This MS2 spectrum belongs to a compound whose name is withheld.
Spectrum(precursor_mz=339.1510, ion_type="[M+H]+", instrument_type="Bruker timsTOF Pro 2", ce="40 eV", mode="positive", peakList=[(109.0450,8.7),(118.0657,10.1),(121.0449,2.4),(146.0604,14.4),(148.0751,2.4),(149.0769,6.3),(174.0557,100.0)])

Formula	C20H19FN2O2
Groups	amide, lactam, benzene ring, aryl fluoride
Name	N-{[1-(3-fluorophenyl)cyclopropyl]methyl}-2-oxo-1,2,3,4-tetrahydroquinoline-6-carboxamide
Smiles	O=C1CCc2cc(C(=O)NCC3(c4cccc(F)c4)CC3)ccc2N1
